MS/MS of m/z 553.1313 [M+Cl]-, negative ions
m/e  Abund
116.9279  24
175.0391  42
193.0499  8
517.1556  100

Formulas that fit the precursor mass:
C12H34Cl2FN10O3PS (-3.0 ppm), C22H30O14 (-3.2 ppm), C24H33ClFO7P (-3.4 ppm), C15H35ClF3N6O2PS2 (-4.3 ppm); 251 CHNOPSFCl formulas within 5 ppm
Determine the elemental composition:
C22H30O14
Product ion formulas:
517.1556 C22H29O14-, 193.0499 C10H9O4-, 175.0391 C10H7O3-
Natural-product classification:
Shikimates and Phenylpropanoids > Phenylpropanoids (C6-C3) > Cinnamic acids and derivatives
Which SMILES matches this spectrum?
COc1cc(C=CC(=O)OC2C(O)C(CO)OC2(CO)OC2OC(CO)C(O)C(O)C2O)ccc1O
What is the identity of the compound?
Sibiricose A5
In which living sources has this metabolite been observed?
Polygala tenuifolia, Polygala sibirica, among others
Which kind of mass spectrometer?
Orbitrap ID-X
CE:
NCE 20
